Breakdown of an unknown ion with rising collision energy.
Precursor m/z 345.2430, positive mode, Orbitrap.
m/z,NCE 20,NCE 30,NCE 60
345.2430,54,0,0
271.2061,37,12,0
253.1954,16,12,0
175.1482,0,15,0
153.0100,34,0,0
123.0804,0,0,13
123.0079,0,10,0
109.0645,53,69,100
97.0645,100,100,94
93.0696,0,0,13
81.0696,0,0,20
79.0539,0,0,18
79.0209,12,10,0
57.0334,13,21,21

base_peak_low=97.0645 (C6H9O+); base_peak_high=109.0645 (C7H9O+)
Q: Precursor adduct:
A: [M+H]+
Q: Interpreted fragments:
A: 271.2061 C19H27O+, 253.1954 C19H25+, 175.1482 C13H19+, 123.0804 C8H11O+, 109.0645 C7H9O+, 97.0645 C6H9O+, 93.0696 C7H9+, 81.0696 C6H9+
Q: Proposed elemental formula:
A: C22H32O3
Q: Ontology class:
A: Steroid esters
Q: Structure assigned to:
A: testosterone propionate
Q: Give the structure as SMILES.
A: C12(C)CCC3C(CCC4=CC(=O)CCC43C)C1CCC2OC(=O)CC
